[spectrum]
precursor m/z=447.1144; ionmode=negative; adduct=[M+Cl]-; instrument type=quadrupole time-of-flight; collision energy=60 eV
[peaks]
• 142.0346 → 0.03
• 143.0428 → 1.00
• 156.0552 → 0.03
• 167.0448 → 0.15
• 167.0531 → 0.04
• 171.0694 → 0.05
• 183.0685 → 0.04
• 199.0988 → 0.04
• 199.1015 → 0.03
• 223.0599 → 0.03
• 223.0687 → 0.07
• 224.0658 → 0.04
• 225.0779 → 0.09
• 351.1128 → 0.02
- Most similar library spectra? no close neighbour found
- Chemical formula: C20H18F2N6O2
- Composition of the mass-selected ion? C20H18ClF2N6O2-
- What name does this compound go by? 3-{3-cyano-5,7-dimethylpyrazolo[1,5-a]pyrimidin-6-yl}-N-(2-acetamido-4,5-difluorophenyl)propanamide
- Structure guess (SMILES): C(CC(=O)Nc1cc(F)c(F)cc1NC(C)=O)c1c(C)nc2c(C#N)cnn2c1C
